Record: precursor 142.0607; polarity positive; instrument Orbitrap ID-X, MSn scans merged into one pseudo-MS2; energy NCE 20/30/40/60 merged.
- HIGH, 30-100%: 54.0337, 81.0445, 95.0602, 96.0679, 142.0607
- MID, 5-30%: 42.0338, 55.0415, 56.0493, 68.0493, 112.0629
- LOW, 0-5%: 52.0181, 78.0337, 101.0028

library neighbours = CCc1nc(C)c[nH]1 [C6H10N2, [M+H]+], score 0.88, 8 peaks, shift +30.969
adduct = [M+H]+
candidate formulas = C5H7N3O2 (-2.9 ppm)
formula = C5H7N3O2
precursor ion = C5H8N3O2+
neutral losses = NO2 (a nitro radical) to 96.0679
rdbe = 4
class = Azoles / Imidazoles
smiles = Cc1ncc([N+](=O)[O-])n1C
name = dimetridazole
